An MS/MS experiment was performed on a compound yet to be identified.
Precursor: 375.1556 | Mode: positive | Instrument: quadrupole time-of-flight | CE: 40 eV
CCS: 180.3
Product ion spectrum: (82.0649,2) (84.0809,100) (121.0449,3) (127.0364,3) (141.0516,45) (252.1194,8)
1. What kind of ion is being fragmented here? [M+H]+
2. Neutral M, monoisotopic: 374.1476
3. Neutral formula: C17H24F2N2O3S
4. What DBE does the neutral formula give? 6
5. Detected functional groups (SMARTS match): amide, sulfonamide, benzene ring, piperidine, aryl fluoride
6. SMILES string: CCS(=O)(=O)N(C)C1CCN(C(=O)CCc2c(F)cccc2F)CC1
